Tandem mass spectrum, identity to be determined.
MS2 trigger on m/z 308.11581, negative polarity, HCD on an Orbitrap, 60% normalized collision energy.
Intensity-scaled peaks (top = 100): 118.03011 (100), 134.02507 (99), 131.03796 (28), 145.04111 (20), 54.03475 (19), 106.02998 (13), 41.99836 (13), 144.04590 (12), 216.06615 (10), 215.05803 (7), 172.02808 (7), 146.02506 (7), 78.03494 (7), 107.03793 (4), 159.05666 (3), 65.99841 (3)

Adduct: [M-H]-
Neutral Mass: 309.1226
Precursor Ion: C16H14N5O2-
Fragments: 216.06615 C10H8N4O2-, 215.05803 C10H7N4O2-, 146.02506 C8H4NO2-, 134.02507 C7H4NO2-, 131.03796 C8H5NO-, 118.03011 C7H4NO-, 106.02998 C6H4NO-, 41.99836 CNO-
Diagnostic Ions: 41.99836 = cyanate
Formula: C16H15N5O2
Rdbe: 12
Groups: amide, benzene ring, pyridine
Smiles: n1ncc(C(=O)Nc2ccc(OCc3ccncc3)cc2)n1C
